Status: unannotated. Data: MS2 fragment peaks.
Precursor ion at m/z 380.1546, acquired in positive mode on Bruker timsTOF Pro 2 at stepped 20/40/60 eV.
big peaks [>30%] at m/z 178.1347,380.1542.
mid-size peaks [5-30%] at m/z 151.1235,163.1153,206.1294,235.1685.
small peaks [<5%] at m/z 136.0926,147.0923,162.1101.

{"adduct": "[M+H]+", "neutral_mass": "379.1463", "precursor_ion": "C19H24ClFN3O2+", "formula": "C19H23ClFN3O2", "groups": "amide; benzene ring; imidazole; aryl fluoride; aryl chloride", "smiles": "CC(Oc1ccc(F)cc1Cl)C(=O)N1CCc2c(nc(C(C)C)n2C)C1"}
